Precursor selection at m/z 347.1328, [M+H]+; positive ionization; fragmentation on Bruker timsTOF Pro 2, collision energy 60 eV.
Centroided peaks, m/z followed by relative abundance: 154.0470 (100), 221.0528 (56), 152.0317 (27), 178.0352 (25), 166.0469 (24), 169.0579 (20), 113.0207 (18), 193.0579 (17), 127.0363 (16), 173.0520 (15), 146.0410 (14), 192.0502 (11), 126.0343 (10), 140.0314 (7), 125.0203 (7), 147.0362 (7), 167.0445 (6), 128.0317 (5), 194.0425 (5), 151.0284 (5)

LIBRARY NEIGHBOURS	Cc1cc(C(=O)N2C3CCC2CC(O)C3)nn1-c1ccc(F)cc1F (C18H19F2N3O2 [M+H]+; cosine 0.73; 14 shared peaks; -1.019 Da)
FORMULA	C17H16F2N4O2
PRECURSOR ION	C17H17F2N4O2+
SMILES	n1(-c2ccc(F)cc2F)ncc(C(=O)N(C)Cc2cc(C)on2)c1C
